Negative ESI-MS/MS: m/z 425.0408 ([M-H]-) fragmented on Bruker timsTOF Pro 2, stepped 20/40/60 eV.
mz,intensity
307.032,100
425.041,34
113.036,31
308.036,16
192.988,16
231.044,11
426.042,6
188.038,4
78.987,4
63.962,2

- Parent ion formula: C18H18ClN2O4S2-
- What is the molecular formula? C18H19ClN2O4S2
- Resolved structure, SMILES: O=C(CCNC(=O)c1ccc(-c2ccc(Cl)cc2)s1)NC1CCS(=O)(=O)C1
